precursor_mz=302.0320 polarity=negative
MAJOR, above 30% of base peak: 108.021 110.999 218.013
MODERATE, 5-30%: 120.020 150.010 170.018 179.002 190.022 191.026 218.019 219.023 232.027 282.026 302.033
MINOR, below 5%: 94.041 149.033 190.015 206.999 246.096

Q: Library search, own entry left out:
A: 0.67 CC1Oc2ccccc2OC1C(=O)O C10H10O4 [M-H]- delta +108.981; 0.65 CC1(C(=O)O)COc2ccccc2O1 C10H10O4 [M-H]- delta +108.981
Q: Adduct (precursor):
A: [M-H]-
Q: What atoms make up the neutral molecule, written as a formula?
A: C12H9ClF3N3O
Q: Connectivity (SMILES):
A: O=C(Nc1ccn(CC(F)(F)F)n1)c1ccc(Cl)cc1
Q: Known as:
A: 4-chloro-N-[1-(2,2,2-trifluoroethyl)-1H-pyrazol-3-yl]benzamide
Q: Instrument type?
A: Bruker timsTOF Pro 2
Q: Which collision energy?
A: 40 eV
Q: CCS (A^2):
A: 165.2
